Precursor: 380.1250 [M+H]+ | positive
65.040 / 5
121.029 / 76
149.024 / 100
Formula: C20H17N3O5
Precursor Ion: C20H18N3O5+
Rdbe: 14
Smiles: O=C(c1ccc2c(c1)OCO2)N1CCOCC1c1nc(-c2ccccc2)no1
Instrument: Bruker timsTOF Pro 2
Collision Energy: 60 eV
Ccs: 189.7
